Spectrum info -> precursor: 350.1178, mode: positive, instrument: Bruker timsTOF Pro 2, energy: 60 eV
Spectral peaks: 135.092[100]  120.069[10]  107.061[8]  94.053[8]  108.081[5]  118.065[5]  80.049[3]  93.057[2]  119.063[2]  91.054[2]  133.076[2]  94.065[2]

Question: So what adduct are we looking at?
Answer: [M+H]+
Question: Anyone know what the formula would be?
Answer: C16H19N3O4S
Question: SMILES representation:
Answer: O=S(=O)(NCc1cn2c(n1)CCCC2)c1ccc2c(c1)OCCO2
